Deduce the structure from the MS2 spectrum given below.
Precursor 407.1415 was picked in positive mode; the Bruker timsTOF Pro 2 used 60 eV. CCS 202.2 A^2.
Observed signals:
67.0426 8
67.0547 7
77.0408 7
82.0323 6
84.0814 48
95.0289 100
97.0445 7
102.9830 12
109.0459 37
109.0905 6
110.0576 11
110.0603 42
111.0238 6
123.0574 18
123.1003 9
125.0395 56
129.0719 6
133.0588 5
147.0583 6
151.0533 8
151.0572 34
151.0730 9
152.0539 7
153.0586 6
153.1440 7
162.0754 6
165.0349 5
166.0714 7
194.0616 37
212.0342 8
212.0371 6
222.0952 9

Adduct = [M+Na]+
Neutral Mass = 384.1519
Precursor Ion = C18H25FN2NaO4S+
Fragments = 151.0533 C4H11N2O2S+; 125.0395 C5H10NaS+; 110.0603 C6H8NO+; 110.0576 C4H9NNaO+; 97.0445 C6H6F+; 95.0289 C6H4F+; 84.0814 C5H10N+; 67.0426 C4H5N+
Diagnostic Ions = 84.0814 = tetrahydropyridinium (piperidine type)
Formula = C18H25FN2O4S
Rdbe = 7
Groups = urea, benzene ring, piperidine, aryl fluoride
Name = 4-(4-fluorophenoxy)-N-{[1-(methanesulfonylmethyl)cyclopropyl]methyl}piperidine-1-carboxamide
Smiles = CS(=O)(=O)CC1(CNC(=O)N2CCC(Oc3ccc(F)cc3)CC2)CC1
